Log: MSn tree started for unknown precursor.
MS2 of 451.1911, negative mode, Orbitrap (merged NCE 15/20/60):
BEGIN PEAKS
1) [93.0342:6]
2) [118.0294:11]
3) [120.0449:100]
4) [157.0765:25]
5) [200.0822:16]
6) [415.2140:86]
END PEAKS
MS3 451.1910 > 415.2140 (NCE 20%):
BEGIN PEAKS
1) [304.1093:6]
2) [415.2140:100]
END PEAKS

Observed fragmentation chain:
C25H28ClN4O2- -(ClH)-> C25H27N4O2-
1. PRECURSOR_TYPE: [M+Cl]-
2. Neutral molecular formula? C25H28N4O2
3. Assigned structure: N(C(=O)c1nc(-c2ccccc2)[nH]c1C)C1CC2(CCN(C)CC2)Oc2ccccc21
